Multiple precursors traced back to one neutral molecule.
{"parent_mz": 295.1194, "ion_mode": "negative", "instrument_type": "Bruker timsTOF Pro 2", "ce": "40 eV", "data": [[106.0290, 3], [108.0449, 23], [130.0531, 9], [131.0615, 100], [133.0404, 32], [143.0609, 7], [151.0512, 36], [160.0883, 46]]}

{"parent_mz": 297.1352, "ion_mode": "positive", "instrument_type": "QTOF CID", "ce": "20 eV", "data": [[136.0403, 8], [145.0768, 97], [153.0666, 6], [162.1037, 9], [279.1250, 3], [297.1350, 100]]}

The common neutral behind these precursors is 296.1267 from 295.1194 as [M-H]-; 296.1279 from 297.1352 as [M+H]+.
Chemical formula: C16H16N4O2. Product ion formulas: from the [M+H]+ precursor, 162.1037 C9H12N3+, 153.0666 C7H9N2O2+, 145.0768 C9H9N2+, 136.0403 C7H6NO2+. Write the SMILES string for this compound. Cc1ccc(C(=O)NCCc2nc3ccccc3[nH]2)c(=O)[nH]1.
